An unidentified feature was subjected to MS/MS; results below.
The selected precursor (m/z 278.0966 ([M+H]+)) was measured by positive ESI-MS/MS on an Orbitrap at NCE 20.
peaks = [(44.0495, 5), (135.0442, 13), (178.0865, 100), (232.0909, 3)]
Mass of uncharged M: 277.0885. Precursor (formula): C13H16N3O2S+. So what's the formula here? C13H15N3O2S. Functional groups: carboxylic acid, tertiary amine, benzene ring. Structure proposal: Cc1nnc(CN(C)C(C(=O)O)c2ccccc2)s1.
